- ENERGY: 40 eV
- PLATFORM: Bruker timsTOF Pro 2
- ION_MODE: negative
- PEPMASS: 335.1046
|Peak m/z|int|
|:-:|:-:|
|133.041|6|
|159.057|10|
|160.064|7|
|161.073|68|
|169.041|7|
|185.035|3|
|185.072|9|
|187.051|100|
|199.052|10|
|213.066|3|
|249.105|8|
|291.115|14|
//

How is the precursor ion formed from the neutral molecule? [M-H]-. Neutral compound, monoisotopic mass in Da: 336.1110. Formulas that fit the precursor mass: C16H17FN2O5 (-0.8 ppm), C11H18ClFN6O3 (+1.7 ppm), C19H16N2O4 (+2.6 ppm), C14H17ClN6O2 (+5.1 ppm), C13H25N2O2PS2 (+7.1 ppm); 81 CHNOPSFCl formulas within 10 ppm. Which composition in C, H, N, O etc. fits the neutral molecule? C19H16N2O4. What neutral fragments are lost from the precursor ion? CO2 (carbon dioxide) to 291.115. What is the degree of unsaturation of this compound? 13. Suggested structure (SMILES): c1cc(NC(=O)C2Cc3ccccc3C(=O)O2)cc2c1NC(=O)CC2.
